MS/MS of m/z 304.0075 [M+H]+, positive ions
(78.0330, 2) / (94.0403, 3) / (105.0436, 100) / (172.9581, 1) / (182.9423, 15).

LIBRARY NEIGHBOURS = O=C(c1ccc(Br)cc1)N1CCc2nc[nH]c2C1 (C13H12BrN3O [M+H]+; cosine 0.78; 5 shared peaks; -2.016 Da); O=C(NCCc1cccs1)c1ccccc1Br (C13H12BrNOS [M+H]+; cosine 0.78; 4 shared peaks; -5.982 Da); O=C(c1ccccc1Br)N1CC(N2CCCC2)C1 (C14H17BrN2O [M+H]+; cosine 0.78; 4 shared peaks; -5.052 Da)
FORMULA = C13H10BrN3O
PRECURSOR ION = C13H11BrN3O+
RDBE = 10
NAME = 2-bromo-N'-[(E)-pyridin-4-ylmethylidene]benzohydrazide
SMILES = C(=O)(NN=Cc1ccncc1)c1ccccc1Br
INSTRUMENT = Orbitrap ID-X
COLLISION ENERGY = 60% (normalized)
